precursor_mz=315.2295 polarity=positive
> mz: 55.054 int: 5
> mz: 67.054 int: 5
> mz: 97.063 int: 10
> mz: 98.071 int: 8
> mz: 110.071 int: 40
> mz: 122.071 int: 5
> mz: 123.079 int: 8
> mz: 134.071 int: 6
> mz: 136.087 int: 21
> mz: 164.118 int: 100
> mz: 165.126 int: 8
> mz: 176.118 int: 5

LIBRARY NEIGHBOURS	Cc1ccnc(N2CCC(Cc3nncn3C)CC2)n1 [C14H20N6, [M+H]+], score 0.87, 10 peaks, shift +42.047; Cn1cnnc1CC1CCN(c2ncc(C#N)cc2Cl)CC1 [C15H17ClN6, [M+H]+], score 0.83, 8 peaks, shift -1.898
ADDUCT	[M+H]+
FORMULA	C17H26N6
GROUPS	piperidine; pyrimidine
SMILES	CC(C)Cc1cc(N2CCC(Cc3nncn3C)CC2)ncn1
INSTRUMENT	Orbitrap ID-X
COLLISION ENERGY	NCE 60%
